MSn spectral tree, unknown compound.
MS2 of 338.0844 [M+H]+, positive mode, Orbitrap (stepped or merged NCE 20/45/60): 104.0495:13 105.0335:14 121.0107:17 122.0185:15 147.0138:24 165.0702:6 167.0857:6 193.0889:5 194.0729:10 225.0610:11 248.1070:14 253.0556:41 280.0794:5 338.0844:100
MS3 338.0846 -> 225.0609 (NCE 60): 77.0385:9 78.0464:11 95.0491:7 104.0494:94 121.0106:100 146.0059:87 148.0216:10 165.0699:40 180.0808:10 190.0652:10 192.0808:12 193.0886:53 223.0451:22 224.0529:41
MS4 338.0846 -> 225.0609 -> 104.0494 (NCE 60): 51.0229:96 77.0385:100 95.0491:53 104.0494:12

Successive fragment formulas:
C19H16NO3S+ -(C5H5O3)-> C14H11NS+
FORMULA: C19H15NO3S
SMILES: O=C1OCCC1Sc1nc(-c2ccccc2)c(-c2ccccc2)o1
